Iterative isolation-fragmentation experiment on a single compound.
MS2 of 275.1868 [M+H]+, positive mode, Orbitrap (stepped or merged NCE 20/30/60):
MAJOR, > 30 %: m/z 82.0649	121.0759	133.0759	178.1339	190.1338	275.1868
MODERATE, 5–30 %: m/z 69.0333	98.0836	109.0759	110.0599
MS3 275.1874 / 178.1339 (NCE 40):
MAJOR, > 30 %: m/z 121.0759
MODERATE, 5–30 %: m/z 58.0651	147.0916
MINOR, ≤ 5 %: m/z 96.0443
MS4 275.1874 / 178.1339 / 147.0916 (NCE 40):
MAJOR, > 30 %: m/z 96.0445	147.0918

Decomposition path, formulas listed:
C15H23N4O+, minus C5H7NO gives C10H16N3+, minus CH5N gives C9H11N2+
What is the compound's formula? C15H22N4O
Structure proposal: CN1CCN(c2ncccc2CNC(=O)C2CC2)CC1
